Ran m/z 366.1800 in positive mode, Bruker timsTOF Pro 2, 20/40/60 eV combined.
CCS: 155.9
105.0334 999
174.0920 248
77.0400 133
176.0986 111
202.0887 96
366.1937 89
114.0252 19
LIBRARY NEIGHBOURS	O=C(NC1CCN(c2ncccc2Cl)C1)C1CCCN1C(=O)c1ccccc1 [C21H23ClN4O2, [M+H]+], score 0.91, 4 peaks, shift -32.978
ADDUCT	[M+H]+
NEUTRAL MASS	365.1739
FORMULA	C21H23N3O3
PRECURSOR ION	C21H24N3O3+
FRAGMENTS	174.0920 C11H12NO+, 105.0334 C7H5O+, 77.0400 C6H5+
SMILES	CCNC(=O)c1ccc(NC(=O)C2CCCN2C(=O)c2ccccc2)cc1
